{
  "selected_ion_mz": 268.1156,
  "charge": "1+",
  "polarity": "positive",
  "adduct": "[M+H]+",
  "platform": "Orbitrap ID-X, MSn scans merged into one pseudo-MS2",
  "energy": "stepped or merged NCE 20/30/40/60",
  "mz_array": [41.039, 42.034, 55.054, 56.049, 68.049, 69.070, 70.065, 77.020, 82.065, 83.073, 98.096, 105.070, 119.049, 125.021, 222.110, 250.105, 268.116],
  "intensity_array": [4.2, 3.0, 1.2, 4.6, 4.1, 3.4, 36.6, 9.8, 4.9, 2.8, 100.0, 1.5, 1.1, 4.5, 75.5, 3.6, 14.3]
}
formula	C11H16F3NO3
fragments	222.110 C10H15F3NO+, 98.096 C6H12N+, 82.065 C5H8N+, 77.020 C3H3F2+, 70.065 C4H8N+
neutral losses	CH2O2 (formic acid (or H2O + CO)) to 222.110
smiles	CC1(C(=O)O)CCCN(C(=O)CCC(F)(F)F)C1
name	3-methyl-1-(4,4,4-trifluorobutanoyl)piperidine-3-carboxylic acid
